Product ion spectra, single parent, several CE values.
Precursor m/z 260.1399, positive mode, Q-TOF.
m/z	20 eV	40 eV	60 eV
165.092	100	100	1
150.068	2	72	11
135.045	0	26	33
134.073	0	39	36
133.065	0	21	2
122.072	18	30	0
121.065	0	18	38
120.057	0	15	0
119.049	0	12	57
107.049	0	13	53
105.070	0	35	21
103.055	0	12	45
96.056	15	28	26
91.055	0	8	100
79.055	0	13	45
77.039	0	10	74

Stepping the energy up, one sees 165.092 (C10H13O2+) lose its lead to 91.055 (C7H7+).
ADDUCT: [M+H]+
FORMULA: C14H17N3O2
SMILES: COc1ccc(C(C)Nc2ncccn2)cc1OC
NAME: N-[1-(3,4-dimethoxyphenyl)ethyl]pyrimidin-2-amine
